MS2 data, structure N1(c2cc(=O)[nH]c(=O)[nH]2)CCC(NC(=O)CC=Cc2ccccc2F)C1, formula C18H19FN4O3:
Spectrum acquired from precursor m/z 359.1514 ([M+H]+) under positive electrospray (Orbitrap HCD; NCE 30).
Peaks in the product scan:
#peak_mz|Height|assignment
70.0648|41|C4H8N+
135.0601|269|C9H8F+
137.0706|67|
154.0972|34|C7H12N3O+
163.0545|345|
180.0766|518|C8H10N3O2+
197.1031|1000|C8H13N4O2+
198.0870|38|
232.1133|81|C14H15FNO+
299.1194|40|
316.1458|53|
342.1247|38|C18H17FN3O3+
359.1512|184|C18H20FN4O3+
